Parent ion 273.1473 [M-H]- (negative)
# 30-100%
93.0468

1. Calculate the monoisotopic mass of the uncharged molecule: 274.1542
2. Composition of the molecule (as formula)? C13H18N6O
3. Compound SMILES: n1nc(CNC(=O)Nc2cccnc2)n(C)c1C(C)C
4. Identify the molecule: 3-{[4-methyl-5-(propan-2-yl)-4H-1,2,4-triazol-3-yl]methyl}-1-(pyridin-3-yl)urea
5. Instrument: Bruker timsTOF Pro 2
6. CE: 60 eV
7. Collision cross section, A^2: 171.2
